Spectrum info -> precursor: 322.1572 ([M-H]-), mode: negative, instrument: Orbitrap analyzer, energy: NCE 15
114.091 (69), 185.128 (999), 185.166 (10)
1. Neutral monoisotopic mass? 323.1645
2. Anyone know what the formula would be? C16H22FN3O3
3. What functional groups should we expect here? urea; carbamate; benzene ring; aryl fluoride
4. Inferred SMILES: CCNC(=O)NC1CCCC(OC(=O)Nc2ccc(F)cc2)C1
